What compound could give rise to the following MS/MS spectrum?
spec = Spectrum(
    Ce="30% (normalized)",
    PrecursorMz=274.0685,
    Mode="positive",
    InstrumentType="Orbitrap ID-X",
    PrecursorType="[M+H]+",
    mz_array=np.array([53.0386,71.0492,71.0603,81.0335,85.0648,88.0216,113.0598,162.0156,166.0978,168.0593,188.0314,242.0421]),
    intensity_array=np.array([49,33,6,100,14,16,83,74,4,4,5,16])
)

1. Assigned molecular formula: C10H15N3O2S2
2. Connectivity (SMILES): COC(=O)C(Sc1nnc(N(C)C)s1)C1CC1
